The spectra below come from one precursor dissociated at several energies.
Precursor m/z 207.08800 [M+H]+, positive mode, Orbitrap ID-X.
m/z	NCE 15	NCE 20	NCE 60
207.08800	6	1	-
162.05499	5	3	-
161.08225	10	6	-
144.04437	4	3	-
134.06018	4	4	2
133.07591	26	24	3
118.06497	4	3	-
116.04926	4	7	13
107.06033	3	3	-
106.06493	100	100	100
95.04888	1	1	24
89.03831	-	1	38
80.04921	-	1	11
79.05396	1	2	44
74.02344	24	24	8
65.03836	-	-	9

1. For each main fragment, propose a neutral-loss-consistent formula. 161.08225 C8H9N4+, 116.04926 C8H6N+, 89.03831 C7H5+, 79.05396 C6H7+, 74.02344 C2H4NO2+
2. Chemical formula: C9H10N4O2
3. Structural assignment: [N-]=[N+]=Nc1ccc(CC(N)C(=O)O)cc1
4. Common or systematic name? 4-Azido-L-phenylalanine
